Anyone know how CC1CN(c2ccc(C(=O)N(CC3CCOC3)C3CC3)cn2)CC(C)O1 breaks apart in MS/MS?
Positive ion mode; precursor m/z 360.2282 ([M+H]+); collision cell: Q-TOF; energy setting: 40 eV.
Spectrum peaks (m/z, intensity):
intense, over 30%: [219.114 [C12H15N2O2+],161.072 [C9H9N2O+]]
moderate, 5 to 30%: [360.229 [C20H30N3O3+],342.219 [C20H28N3O2+],302.186 [C17H24N3O2+],201.103 [C12H13N2O+],163.087 [C9H11N2O+],83.050 [C5H7O+]]
CCS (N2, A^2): 195.3
